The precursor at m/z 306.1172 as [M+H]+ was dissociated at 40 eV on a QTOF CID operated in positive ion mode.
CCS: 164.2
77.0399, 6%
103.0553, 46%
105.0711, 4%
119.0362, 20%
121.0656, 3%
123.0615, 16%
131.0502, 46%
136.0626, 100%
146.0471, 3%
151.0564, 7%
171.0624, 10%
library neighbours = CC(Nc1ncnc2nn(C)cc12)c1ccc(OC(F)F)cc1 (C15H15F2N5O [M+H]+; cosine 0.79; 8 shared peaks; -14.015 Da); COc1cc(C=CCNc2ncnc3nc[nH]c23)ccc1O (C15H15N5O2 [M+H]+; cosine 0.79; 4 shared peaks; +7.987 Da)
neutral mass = 305.1088
formula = C14H13F2N5O
precursor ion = C14H14F2N5O+
smiles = CC(Nc1ncnc2nc[nH]c12)c1ccccc1OC(F)F
